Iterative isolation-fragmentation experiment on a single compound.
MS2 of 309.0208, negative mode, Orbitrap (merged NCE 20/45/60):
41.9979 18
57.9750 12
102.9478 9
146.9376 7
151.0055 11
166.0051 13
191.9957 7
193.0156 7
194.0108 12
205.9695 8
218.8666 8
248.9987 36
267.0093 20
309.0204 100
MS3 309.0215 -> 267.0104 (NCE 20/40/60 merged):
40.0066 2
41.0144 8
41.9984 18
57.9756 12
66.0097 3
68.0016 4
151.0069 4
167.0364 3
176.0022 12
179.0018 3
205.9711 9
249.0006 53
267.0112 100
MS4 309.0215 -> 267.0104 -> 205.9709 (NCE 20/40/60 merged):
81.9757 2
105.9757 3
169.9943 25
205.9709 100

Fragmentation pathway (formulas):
C12H10ClN4O2S- -(C2H2O)-> C10H8ClN4OS-
{"adduct": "[M-H]-", "formula": "C12H11ClN4O2S", "smiles": "CSc1nc(=O)c(-c2cc(Cl)ccc2NC(C)=O)n[nH]1"}
